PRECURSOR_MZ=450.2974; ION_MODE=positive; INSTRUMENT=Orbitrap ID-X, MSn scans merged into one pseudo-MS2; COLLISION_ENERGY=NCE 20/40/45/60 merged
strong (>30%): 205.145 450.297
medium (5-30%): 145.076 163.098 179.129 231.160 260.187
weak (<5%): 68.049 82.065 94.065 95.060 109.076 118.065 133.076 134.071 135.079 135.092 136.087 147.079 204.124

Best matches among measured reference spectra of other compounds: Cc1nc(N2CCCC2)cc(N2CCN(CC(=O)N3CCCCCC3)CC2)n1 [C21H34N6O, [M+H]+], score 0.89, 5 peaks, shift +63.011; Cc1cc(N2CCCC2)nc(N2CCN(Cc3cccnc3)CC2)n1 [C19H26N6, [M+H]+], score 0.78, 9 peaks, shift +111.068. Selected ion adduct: [M+H]+. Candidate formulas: C25H35N7O (-0.4 ppm), C23H44ClNO5 (-1.5 ppm), C22H41F2N3O2S (+3.0 ppm), C27H44ClNS (+4.1 ppm), C18H40N7O4P (+4.9 ppm); 26 CHNOPSFCl formulas within 5 ppm. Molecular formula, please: C25H35N7O. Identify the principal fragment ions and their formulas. 260.187 C14H22N5+; 231.160 C13H19N4+; 205.145 C11H17N4+. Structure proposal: C1CN(C(=O)CN2CCN(c3nc(C)cc(N4CCCC4)n3)CC2)CCN1c1ccccc1. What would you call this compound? 2-{4-[4-methyl-6-(pyrrolidin-1-yl)pyrimidin-2-yl]piperazin-1-yl}-1-(4-phenylpiperazin-1-yl)ethan-1-one.
